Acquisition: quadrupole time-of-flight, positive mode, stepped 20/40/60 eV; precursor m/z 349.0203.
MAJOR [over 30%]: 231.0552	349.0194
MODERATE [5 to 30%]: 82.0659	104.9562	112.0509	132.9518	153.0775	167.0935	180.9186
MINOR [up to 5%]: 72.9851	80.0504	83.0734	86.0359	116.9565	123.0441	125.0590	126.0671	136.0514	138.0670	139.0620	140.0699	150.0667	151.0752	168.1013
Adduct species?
[M+H]+
State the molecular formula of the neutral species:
C11H13ClN4O3S2
Give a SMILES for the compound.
O=c1nc(C2CCN(S(=O)(=O)c3ccc(Cl)s3)CC2)[nH][nH]1
What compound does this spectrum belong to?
5-{1-[(5-chlorothiophen-2-yl)sulfonyl]piperidin-4-yl}-2,3-dihydro-1H-1,2,4-triazol-3-one
